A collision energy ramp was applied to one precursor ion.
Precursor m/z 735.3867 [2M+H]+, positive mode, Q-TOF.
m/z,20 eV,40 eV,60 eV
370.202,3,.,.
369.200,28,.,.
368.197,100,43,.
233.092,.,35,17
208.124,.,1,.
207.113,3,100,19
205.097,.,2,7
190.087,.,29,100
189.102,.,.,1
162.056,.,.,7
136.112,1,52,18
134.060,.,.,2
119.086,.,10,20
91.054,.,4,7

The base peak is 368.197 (C21H26N3O3+) when the collision energy is low and 190.087 (C11H12NO2+) when it is high.
FRAGMENTS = 368.197 C21H26N3O3+; 233.092 C12H13N2O3+; 207.113 C11H15N2O2+; 190.087 C11H12NO2+; 136.112 C9H14N+; 119.086 C9H11+
FORMULA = C21H25N3O3
NAME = 3-[3-(3-oxo-3,4-dihydro-2H-1,4-benzoxazin-4-yl)propyl]-1-(2-phenylpropyl)urea
SMILES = CC(CNC(=O)NCCCN1C(=O)COc2ccccc21)c1ccccc1
